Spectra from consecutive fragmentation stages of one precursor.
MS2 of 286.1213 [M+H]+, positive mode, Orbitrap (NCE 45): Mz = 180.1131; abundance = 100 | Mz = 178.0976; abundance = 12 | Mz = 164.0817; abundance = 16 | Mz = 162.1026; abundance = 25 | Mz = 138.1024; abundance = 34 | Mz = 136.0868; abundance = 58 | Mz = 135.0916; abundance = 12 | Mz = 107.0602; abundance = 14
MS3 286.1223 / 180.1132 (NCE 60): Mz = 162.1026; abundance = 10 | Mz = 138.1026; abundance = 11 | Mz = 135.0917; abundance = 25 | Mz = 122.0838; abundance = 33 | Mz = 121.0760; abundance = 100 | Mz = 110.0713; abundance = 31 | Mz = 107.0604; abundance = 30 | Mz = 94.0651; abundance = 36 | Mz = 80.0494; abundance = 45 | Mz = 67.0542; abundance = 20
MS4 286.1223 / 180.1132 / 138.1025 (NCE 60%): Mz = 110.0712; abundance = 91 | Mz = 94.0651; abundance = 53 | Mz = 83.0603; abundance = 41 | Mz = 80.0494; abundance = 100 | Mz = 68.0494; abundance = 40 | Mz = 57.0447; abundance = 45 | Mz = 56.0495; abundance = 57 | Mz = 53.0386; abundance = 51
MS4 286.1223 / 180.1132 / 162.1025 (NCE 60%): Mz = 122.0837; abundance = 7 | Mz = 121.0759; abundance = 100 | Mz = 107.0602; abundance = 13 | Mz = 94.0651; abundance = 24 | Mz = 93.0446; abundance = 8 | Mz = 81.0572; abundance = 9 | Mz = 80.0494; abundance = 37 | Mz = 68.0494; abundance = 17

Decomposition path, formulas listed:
C12H20N3O3S+, minus C3H6O2S gives C9H14N3O+, minus C2H2O gives C7H12N3+
C12H20N3O3S+, minus C3H6O2S gives C9H14N3O+, minus H2O gives C9H12N3+
1. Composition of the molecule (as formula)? C12H19N3O3S
2. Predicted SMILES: CC(C)S(=O)(=O)CC(=O)Nc1c2c(nn1C)CCC2
